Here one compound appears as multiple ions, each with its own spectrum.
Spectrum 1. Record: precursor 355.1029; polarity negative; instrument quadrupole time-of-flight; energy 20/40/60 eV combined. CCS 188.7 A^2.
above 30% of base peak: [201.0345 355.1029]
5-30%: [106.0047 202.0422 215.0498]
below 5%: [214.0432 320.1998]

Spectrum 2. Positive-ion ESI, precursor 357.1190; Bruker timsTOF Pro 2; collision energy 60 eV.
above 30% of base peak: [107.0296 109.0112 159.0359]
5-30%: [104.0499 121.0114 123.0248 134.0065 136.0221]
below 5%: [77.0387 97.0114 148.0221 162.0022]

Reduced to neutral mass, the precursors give 356.1102 from 355.1029 as [M-H]-, 356.1117 from 357.1190 as [M+H]+.
1. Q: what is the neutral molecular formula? C18H17FN4OS
2. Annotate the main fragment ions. from the [M+H]+ precursor, 159.0359 C9H4FN2+; 136.0221 C7H6NS+; 109.0112 C6H5S+
3. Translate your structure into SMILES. CN(C)C(CNc1oc(-c2ccccc2F)nc1C#N)c1cccs1
4. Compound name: 5-{[2-(dimethylamino)-2-(thiophen-2-yl)ethyl]amino}-2-(2-fluorophenyl)-1,3-oxazole-4-carbonitrile
